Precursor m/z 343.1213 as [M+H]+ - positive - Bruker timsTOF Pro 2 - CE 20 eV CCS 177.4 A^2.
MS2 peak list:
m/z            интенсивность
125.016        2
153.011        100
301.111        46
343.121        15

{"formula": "C19H19ClN2O2", "fragments": "301.111 C17H18ClN2O+; 153.011 C8H6ClO+", "neutral_losses": "C2H2O (ketene) to 301.111", "smiles": "C(=O)(c1ccc(C)c(Cl)c1)N1CCCN(C(C)=O)c2ccccc21"}
